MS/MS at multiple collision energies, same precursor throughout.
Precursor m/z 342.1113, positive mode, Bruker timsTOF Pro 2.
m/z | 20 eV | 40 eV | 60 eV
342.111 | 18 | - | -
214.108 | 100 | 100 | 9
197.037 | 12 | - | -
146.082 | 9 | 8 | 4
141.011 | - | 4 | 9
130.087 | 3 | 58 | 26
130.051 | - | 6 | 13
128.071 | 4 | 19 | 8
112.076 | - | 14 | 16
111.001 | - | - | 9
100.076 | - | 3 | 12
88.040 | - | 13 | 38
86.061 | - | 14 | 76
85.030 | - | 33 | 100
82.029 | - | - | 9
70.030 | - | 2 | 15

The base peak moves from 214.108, C10H16NO4+, at the lowest energy to 85.030, C4H5O2+, at the highest.
{"adduct": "[M+H]+", "fragments": "214.108 C10H16NO4+, 197.037 C10H10ClO2+, 130.087 C6H12NO2+, 130.051 C5H8NO3+, 128.071 C6H10NO2+, 112.076 C6H10NO+, 100.076 C5H10NO+, 88.040 C3H6NO2+", "formula": "C16H20ClNO5", "smiles": "O=C(O)CC1CN(C(=O)CCCOc2ccccc2Cl)CCO1"}
